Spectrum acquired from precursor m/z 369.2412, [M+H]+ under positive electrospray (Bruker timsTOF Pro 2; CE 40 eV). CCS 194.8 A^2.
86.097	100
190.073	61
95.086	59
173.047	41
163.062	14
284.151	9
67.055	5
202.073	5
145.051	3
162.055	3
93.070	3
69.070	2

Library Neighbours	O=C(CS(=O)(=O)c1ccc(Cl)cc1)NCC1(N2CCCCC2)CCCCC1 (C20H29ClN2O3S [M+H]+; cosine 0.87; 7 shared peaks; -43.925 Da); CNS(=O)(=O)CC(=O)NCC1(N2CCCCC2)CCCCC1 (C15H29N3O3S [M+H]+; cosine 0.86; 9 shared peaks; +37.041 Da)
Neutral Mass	368.2325
Formula	C20H28N6O
Precursor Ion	C20H29N6O+
Fragments	190.073 C8H8N5O+, 95.086 C7H11+, 86.097 C5H12N+
Smiles	O=C(NCC1(N2CCCCC2)CCCCC1)c1ccnc(-n2cncn2)c1
